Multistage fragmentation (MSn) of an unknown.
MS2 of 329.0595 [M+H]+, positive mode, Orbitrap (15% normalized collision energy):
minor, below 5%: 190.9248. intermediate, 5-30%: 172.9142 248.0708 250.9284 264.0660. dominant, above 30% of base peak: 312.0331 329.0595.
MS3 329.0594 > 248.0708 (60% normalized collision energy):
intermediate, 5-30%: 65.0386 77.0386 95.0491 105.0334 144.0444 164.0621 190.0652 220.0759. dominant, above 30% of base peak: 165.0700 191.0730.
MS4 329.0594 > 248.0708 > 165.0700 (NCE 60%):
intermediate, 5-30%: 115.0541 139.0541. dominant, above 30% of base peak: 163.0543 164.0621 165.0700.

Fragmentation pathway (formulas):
C16H13N2O4S+ -(H3NO2S)-> C16H10NO2+
Question: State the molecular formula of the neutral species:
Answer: C16H12N2O4S
Question: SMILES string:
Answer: NS(=O)(=O)c1ccc(NC2=CC(=O)c3ccccc3C2=O)cc1
